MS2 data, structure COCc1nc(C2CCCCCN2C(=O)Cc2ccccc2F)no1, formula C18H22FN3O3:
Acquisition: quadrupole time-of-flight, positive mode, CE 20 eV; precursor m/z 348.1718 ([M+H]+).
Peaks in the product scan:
# major (> 30 %)
98.097	234.129
# moderate (5–30 %)
212.140	348.172
# minor (≤ 5 %)
109.045	123.092	288.150
